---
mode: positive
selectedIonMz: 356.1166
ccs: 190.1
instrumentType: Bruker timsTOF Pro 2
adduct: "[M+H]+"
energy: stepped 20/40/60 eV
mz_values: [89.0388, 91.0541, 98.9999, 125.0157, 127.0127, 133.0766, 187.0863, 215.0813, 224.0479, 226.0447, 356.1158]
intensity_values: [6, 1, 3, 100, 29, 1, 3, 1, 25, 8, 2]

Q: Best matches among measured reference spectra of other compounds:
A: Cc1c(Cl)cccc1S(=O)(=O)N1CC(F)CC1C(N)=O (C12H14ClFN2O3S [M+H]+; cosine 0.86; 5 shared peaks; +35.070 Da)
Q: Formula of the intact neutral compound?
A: C19H18ClN3O2
Q: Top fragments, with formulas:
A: 125.0157 C7H6Cl+, 89.0388 C7H5+
Q: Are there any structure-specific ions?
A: 125.0157 = chlorobenzyl
Q: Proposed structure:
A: c1(CCC(=O)NCc2cccc(Cl)c2)nc(-c2ccc(C)cc2)no1
